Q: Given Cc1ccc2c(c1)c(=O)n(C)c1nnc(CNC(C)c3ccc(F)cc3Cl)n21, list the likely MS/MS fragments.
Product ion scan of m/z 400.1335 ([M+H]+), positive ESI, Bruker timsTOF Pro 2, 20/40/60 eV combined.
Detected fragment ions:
215.0936:999 227.0933:990 244.1197:462 157.0221:408 158.0607:191 130.0656:125 400.1349:82 159.0579:71 199.0877:63 121.0453:62 101.0390:56 137.0158:55 146.0613:51 200.0733:38 144.0453:32 102.0465:28 186.0489:25 103.0545:23 173.0701:23
